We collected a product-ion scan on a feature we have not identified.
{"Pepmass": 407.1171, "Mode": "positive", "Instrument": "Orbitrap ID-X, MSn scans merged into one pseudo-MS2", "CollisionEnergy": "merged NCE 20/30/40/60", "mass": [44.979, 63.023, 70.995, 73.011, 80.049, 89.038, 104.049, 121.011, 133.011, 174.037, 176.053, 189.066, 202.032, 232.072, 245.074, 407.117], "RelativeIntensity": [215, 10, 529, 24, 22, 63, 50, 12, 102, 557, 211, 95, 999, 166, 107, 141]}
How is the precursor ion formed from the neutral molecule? [M+H]+
Formula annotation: C21H18N4O3S
Structure, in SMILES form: Cc1nc(-c2ccccc2)sc1C(=O)NCCn1nc(-c2ccco2)ccc1=O
